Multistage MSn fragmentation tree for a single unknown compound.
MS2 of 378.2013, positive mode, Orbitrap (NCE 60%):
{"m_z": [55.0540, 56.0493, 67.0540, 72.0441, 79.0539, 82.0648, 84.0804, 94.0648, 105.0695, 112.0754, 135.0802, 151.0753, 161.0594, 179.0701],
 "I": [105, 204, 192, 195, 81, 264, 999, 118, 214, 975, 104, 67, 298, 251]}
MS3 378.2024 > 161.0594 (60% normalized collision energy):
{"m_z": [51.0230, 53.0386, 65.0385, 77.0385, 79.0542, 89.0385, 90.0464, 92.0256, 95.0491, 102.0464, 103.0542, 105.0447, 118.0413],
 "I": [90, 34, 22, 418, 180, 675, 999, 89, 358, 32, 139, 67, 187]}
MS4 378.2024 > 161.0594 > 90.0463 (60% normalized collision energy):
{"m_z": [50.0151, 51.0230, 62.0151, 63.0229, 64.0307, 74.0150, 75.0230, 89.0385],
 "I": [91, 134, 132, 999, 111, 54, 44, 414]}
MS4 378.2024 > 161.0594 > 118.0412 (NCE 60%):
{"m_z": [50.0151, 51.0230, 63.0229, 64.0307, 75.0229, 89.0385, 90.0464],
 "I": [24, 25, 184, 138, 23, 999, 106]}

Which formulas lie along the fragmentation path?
C19H28N3O5+ -(C9H19N3O3)-> C10H9O2+ -(C3H3O2)-> C7H6+
C19H28N3O5+ -(C9H19N3O3)-> C10H9O2+ -(C2H3O)-> C8H6O+
{"adduct": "[M+H]+", "formula": "C19H27N3O5", "smiles": "COc1cc(C(=O)O)ccc1CCNC(=O)C1CCN(C(=O)N(C)C)CC1"}
